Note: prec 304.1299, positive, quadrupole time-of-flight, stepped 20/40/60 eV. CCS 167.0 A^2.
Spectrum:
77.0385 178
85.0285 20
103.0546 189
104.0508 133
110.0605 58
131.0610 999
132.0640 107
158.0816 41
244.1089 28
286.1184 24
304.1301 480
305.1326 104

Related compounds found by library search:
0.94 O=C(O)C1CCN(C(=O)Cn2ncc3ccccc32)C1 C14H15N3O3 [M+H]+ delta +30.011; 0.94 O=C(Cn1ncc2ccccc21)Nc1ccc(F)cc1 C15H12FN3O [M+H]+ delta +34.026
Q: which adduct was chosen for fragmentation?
[M+H]+
What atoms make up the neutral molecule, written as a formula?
C15H17N3O4
List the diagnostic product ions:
77.0385 = phenyl
SMILES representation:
O=C(O)CC1CN(C(=O)Cn2ncc3ccccc32)CCO1
